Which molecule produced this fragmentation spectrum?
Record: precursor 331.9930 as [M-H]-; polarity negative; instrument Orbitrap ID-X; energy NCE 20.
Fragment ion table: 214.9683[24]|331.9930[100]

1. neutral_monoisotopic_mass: 333.0009
2. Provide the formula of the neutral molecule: C11H12ClN3O3S2
3. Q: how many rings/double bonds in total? 7
4. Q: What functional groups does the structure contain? sulfonamide; benzene ring; aryl chloride
5. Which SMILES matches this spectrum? CCOCc1nnc(NS(=O)(=O)c2ccc(Cl)cc2)s1
